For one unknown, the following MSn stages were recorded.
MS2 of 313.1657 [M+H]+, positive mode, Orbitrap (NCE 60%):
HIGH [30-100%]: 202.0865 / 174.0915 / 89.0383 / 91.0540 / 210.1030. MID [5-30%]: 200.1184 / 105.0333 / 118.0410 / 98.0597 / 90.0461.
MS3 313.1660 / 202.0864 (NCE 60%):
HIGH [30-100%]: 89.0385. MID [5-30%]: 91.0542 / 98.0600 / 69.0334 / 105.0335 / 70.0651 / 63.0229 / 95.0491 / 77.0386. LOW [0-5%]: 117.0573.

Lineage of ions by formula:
C17H21N4O2+, minus C5H9N3 gives C12H12NO2+
{"formula": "C17H20N4O2", "smiles": "Cc1[nH]nc(NC(=O)c2ccc(CN3CCCC3=O)cc2)c1C"}
